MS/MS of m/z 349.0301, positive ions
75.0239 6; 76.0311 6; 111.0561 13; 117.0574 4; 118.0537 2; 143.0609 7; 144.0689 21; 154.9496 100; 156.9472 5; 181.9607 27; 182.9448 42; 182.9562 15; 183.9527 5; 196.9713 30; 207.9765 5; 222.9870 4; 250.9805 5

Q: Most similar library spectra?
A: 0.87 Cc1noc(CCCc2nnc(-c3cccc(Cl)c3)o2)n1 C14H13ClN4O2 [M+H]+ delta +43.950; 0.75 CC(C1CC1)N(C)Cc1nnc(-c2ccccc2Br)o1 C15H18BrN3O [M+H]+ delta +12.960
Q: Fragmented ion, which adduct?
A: [M+H]+
Q: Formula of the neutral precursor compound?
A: C14H13BrN4O2
Q: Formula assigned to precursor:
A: C14H14BrN4O2+
Q: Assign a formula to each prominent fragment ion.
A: 196.9713 C7H6BrN2+, 154.9496 C6H4Br+, 144.0689 C9H8N2+, 143.0609 C9H7N2+, 111.0561 C5H7N2O+
Q: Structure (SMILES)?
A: Cc1noc(CCCc2nnc(-c3ccc(Br)cc3)o2)n1
Q: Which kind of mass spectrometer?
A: Bruker timsTOF Pro 2
Q: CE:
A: 60 eV
Q: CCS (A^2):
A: 175.0
